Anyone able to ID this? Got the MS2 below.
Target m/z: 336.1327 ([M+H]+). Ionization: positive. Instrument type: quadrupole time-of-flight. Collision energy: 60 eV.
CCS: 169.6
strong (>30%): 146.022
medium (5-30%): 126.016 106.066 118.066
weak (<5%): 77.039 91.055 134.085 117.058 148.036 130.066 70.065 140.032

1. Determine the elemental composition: C17H16F3N3O
2. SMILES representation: O=C(c1ncccc1C(F)(F)F)N1CCC(Nc2ccccc2)C1
3. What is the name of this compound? N-phenyl-1-[3-(trifluoromethyl)pyridine-2-carbonyl]pyrrolidin-3-amine
